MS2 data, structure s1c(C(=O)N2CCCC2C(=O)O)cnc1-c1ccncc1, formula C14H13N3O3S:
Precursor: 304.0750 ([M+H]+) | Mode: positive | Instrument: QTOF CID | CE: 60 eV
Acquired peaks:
105.0455 100
163.0332 54 C8H7N2S+
162.0252 9 C8H6N2S+
123.0141 8
136.0223 8
119.0608 8
79.0417 5 C5H5N+
176.0406 5
204.0583 4 C10H10N3S+
80.0502 4 C5H6N+
165.0278 3
70.0656 2 C4H8N+
